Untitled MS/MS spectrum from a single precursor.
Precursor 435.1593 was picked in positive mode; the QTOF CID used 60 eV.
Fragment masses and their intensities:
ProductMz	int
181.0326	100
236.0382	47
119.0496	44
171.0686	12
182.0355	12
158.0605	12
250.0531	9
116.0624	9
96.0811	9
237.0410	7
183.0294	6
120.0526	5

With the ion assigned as [M+H]+, the free molecule has mass 435.1593 - 1.0073 = 434.1520.
Mass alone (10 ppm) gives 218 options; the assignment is C21H26N2O6S, error +2.0 ppm, RDBE 10.
Breaking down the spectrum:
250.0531 C12H12NO3S+, loss of C9H15NO3
236.0382 C11H10NO3S+, loss of C10H17NO3
158.0605 C10H8NO+, loss of C11H19NO5S
119.0496 C8H7O+, loss of C13H20N2O5S
96.0811 C6H10N+, loss of C15H17NO6S
Taken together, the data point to CS(=O)(=O)c1ccc(-c2cnc(CCC(=O)N3CCCC(CCC(=O)O)C3)o2)cc1 (C21H26N2O6S).
